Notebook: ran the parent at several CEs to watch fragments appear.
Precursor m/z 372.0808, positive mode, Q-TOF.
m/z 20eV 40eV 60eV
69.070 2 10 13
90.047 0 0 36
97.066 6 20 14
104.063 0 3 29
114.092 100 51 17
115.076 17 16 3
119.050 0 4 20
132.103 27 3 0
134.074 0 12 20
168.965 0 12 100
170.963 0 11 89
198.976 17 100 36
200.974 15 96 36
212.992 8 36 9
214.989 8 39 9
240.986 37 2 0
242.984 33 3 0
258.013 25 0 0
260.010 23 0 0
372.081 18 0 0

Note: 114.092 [C6H12NO+] is the top peak at low CE, replaced by 168.965 [C7H6Br+] once the energy is high.
ADDUCT: [M+H]+
FRAGMENTS: 258.013 C10H13BrNO2+; 240.986 C10H10BrO2+; 212.992 C9H10BrO+; 198.976 C8H8BrO+; 168.965 C7H6Br+; 134.074 C9H10O+; 132.103 C6H14NO2+; 119.050 C8H7O+
FORMULA: C16H22BrNO4
SMILES: COc1ccc(Br)cc1CCC(=O)NC(C)(C)CCC(=O)O
NAME: 4-[3-(5-bromo-2-methoxyphenyl)propanamido]-4-methylpentanoic acid
